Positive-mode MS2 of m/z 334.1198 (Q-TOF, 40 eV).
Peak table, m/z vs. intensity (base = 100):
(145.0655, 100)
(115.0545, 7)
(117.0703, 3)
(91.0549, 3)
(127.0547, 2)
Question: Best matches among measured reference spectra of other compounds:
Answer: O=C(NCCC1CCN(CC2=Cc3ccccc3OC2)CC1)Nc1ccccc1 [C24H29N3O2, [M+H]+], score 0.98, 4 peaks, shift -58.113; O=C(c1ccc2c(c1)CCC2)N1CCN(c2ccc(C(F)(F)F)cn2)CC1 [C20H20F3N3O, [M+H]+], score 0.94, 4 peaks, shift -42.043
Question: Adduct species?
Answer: [M+H]+
Question: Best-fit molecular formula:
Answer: C19H15N3O3
Question: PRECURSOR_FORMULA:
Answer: C19H16N3O3+
Question: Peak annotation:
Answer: 145.0655 C10H9O+; 117.0703 C9H9+; 115.0545 C9H7+; 91.0549 C7H7+
Question: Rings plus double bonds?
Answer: 14
Question: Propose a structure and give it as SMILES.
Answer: C(=O)(NCc1oc2ccccc2c1C)c1nc2ccccc2c(=O)[nH]1
